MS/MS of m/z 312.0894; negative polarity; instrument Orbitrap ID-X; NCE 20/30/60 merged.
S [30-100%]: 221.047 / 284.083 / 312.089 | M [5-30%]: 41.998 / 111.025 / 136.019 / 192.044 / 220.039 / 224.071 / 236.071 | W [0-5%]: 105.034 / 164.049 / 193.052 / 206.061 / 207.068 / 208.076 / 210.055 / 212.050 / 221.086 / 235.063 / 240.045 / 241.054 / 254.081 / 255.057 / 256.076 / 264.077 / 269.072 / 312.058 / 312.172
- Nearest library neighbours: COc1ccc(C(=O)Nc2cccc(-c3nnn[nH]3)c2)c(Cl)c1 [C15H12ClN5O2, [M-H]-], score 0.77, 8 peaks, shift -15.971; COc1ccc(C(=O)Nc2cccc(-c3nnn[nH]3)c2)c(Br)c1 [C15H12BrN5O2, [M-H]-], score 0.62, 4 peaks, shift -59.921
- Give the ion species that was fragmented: [M-H]-
- Suggest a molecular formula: C15H12FN5O2
- Annotate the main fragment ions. 224.071 C14H10NO2-; 111.025 C6H4FO-; 41.998 CNO-
- Neutral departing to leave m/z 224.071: CHFN4
- Enter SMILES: COc1ccc(C(=O)Nc2cccc(-c3nn[nH]n3)c2)c(F)c1
